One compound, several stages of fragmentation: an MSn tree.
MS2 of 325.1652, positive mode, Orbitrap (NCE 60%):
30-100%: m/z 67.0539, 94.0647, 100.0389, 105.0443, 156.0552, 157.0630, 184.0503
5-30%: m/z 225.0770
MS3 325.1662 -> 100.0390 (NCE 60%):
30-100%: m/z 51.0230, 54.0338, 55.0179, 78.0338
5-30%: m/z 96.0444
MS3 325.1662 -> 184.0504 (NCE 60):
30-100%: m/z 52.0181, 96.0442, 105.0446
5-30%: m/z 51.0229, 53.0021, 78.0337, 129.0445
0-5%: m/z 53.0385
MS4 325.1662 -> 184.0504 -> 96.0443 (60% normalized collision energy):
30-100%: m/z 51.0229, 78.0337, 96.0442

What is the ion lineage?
C18H21N4O2+ -(C8H15NO)-> C10H6N3O+ -(C5N2)-> C5H6NO+
adduct: [M+H]+
formula: C18H20N4O2
smiles: O=C(c1cnc(-c2ccccn2)nc1)N(CC1CCOC1)C1CC1
